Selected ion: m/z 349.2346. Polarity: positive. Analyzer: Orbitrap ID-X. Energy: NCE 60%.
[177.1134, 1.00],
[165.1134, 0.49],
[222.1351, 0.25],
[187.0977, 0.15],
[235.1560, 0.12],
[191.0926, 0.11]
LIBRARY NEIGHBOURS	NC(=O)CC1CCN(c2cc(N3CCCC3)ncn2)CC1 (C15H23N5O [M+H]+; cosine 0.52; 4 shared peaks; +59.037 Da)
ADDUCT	[M+H]+
NEUTRAL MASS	348.2274
FORMULA	C17H28N6O2
SMILES	CCCC(=O)NCC(=O)Nc1c(C)nc(N2CCN(C)CC2)nc1C
